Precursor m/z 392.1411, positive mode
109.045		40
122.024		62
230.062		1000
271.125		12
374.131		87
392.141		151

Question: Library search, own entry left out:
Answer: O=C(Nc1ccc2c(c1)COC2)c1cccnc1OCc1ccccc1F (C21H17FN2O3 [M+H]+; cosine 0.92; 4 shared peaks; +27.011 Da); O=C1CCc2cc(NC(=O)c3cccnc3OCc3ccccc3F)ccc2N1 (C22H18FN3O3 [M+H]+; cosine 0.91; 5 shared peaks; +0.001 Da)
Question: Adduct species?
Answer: [M+H]+
Question: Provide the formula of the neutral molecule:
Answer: C22H18FN3O3
Question: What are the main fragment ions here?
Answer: 374.131 C22H17FN3O2+; 230.062 C13H9FNO2+; 109.045 C7H6F+
Question: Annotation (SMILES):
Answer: O=C1CCc2ccc(NC(=O)c3cccnc3OCc3ccccc3F)cc2N1
Question: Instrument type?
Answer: Bruker timsTOF Pro 2
Question: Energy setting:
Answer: 20 eV
Question: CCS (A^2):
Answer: 193.9
